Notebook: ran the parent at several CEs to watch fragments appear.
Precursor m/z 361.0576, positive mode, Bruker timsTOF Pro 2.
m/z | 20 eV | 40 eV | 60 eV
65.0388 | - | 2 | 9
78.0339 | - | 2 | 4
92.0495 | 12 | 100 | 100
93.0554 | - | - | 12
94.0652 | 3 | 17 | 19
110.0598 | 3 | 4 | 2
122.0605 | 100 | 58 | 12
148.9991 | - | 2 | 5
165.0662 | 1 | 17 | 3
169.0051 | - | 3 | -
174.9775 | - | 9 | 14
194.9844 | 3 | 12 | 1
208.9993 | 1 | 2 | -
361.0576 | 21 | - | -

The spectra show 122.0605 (C7H8NO+) as the strongest signal at low energy, with 92.0495 (C6H6N+) taking its place at high energy.
{"adduct": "[M+H]+", "fragments": "194.9844 C5H2F3N2OS+, 174.9775 C5HF2N2OS+, 165.0662 C8H9N2O2+, 122.0605 C7H8NO+, 94.0652 C6H8N+, 92.0495 C6H6N+", "formula": "C13H11F3N4O3S", "smiles": "COc1ncccc1CNC(=O)C(=O)Nc1nc(C(F)(F)F)cs1"}
